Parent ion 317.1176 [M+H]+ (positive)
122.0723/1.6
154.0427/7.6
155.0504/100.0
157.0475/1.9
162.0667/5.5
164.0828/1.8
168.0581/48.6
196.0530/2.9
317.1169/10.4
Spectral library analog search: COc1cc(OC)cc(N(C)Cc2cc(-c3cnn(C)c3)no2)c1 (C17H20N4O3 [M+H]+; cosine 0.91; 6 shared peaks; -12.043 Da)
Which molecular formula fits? C16H17ClN4O
Write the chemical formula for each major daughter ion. 168.0581 C9H11ClN+; 162.0667 C8H8N3O+; 154.0427 C8H9ClN+
Assigned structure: Cc1ccc(N(C)Cc2cc(-c3cnn(C)c3)no2)cc1Cl
Can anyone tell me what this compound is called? 3-chloro-N,4-dimethyl-N-{[3-(1-methyl-1H-pyrazol-4-yl)-1,2-oxazol-5-yl]methyl}aniline
Instrument: Bruker timsTOF Pro 2
CE: 20 eV
